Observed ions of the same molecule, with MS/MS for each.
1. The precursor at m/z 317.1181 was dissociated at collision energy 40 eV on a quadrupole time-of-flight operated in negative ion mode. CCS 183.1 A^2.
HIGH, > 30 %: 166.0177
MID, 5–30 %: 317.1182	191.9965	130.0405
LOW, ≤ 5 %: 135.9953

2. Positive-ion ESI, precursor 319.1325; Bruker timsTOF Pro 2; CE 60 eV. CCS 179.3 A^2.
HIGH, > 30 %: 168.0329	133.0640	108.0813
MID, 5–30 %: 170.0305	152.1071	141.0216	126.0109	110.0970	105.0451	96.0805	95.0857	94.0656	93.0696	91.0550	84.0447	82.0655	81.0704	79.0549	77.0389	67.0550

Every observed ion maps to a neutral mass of 318.1254 from 317.1181 as [M-H]-, 318.1252 from 319.1325 as [M+H]+.
formula: C16H19ClN4O
fragments: from the [M+H]+ precursor, 168.0329 C7H7ClN3+, 152.1071 C9H14NO+, 133.0640 C9H9O+, 108.0813 C7H10N+, 95.0857 C7H11+
smiles: O=C(Nc1n[nH]c2c(Cl)cccc12)C1CC1C1CCNCC1
